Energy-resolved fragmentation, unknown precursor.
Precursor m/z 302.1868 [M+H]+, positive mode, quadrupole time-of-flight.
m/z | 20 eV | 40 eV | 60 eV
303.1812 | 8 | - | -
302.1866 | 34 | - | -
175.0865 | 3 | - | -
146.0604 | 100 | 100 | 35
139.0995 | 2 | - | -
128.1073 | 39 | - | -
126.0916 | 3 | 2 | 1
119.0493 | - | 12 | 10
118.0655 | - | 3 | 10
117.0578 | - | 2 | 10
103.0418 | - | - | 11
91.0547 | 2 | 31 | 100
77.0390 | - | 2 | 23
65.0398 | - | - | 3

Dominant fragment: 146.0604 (C9H8NO+) at low energy, 91.0547 (C7H7+) at high energy.
fragments	146.0604 C9H8NO+, 128.1073 C7H14NO+, 119.0493 C8H7O+, 103.0418 C7H5N+, 91.0547 C7H7+, 77.0390 C6H5+
formula	C17H23N3O2
smiles	COc1ccc(CNCC2CN(C3CC3)CCO2)cc1C#N
